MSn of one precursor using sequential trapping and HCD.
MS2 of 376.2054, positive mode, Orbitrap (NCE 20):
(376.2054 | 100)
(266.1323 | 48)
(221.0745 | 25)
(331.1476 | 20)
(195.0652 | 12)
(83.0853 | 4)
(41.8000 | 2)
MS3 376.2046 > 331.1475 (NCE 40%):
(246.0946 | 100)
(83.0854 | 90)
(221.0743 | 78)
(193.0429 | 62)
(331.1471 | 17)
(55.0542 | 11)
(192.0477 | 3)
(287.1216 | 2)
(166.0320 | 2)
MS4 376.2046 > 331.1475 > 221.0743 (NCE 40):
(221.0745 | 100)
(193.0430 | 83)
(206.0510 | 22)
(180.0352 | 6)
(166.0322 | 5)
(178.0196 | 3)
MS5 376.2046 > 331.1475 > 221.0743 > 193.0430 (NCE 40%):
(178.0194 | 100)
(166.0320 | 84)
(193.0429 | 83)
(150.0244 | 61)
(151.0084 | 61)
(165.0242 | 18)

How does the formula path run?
C20H30N3O2S+ -(C2H7N)-> C18H23N2O2S+ -(C7H10O)-> C11H13N2OS+ -(C2H4)-> C9H9N2OS+
{"adduct": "[M+H]+", "formula": "C20H29N3O2S", "smiles": "COc1ccc2sc(N(CCCN(C)C)C(=O)C3CCCCC3)nc2c1"}
